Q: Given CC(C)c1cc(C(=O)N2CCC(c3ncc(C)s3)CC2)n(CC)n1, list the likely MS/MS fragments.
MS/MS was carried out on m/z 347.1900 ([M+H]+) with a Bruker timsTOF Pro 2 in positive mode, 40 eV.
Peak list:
large (>30%): [137.071 [C7H9N2O+] 165.103 [C9H13N2O+]]
medium (5-30%): [166.069 [C9H12NS+] 183.096 [C9H15N2S+] 209.075 [C10H13N2OS+]]
small (<5%): [122.047 [C6H6N2O+] 123.056 [C6H7N2O+] 181.080 [C9H13N2S+] 319.159 [C16H23N4OS+] 347.190 [C18H27N4OS+]]
CCS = 192.5
